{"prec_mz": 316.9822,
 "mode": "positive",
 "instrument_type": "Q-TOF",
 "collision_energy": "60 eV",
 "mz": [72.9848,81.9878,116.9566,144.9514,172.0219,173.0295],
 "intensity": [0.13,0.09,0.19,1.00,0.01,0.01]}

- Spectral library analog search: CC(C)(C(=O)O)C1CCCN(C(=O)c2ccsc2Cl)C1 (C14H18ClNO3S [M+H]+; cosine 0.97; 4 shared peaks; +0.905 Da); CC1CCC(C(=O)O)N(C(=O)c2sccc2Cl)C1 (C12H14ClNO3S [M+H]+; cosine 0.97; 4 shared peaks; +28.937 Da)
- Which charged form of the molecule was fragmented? [M+H]+
- Neutral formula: C11H9ClN2O3S2
- Determine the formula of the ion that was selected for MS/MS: C11H10ClN2O3S2+
- In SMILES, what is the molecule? NS(=O)(=O)c1ccc(NC(=O)c2sccc2Cl)cc1
- Name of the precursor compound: 3-chloro-N-(4-sulfamoylphenyl)thiophene-2-carboxamide
